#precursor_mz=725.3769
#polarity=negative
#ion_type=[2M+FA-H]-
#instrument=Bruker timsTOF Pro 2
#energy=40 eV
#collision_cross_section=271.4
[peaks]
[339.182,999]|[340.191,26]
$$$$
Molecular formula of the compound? C19H24N4O2. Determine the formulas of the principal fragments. 339.182 C19H23N4O2-.
